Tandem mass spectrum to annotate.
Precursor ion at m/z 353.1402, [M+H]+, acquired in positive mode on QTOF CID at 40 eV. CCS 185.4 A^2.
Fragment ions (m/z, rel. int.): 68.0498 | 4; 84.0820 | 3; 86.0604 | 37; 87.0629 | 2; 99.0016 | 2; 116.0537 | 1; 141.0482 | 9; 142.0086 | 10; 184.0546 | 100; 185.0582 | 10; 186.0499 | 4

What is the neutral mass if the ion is [M+H]+? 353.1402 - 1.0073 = 352.1329 Da.
Taking C14H20N6O3S from the 82 candidates at 10 ppm (+3.3 ppm error, RDBE 8).
Peak-by-peak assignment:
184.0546 C7H10N3OS+, loss of C7H11N3O2
142.0086 C4H4N3OS+, loss of C10H17N3O2
141.0482 C6H9N2S+, loss of C8H12N4O3
86.0604 C4H8NO+, loss of C10H13N5O2S
68.0498 C4H6N+, loss of C10H15N5O3S
Interpreted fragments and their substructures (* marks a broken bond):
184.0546 *C(=O)Nc1nnc(CC(C)C)s1
142.0086 *Cc1nnc(NC(*)=O)s1
141.0482 *c1nnc(CC(C)C)s1
86.0604 *C1CC(O)CN1*
We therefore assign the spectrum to Cc1noc(C2CC(O)CN2C(=O)Nc2nnc(CC(C)C)s2)n1, a compound of formula C14H20N6O3S.
